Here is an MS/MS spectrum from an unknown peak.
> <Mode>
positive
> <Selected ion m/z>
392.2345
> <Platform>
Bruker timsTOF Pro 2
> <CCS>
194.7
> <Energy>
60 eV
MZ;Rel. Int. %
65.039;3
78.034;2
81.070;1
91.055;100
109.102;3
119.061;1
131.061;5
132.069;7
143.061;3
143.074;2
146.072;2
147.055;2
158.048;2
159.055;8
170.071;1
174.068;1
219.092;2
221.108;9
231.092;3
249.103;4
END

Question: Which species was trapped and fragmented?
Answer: [M+H]+
Question: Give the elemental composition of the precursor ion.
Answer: C24H30N3O2+
Question: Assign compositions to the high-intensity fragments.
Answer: 159.055 C9H7N2O+; 132.069 C8H8N2+; 91.055 C7H7+
Question: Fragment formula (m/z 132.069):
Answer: C8H8N2+
Question: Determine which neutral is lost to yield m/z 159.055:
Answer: C15H23NO
Question: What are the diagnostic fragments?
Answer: 91.055 = benzyl/tropylium
Question: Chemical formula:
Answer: C24H29N3O2
Question: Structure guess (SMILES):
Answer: CC1(C)CC(N(Cc2ccccc2)Cc2cc(=O)n3ccccc3n2)C(C)(C)O1
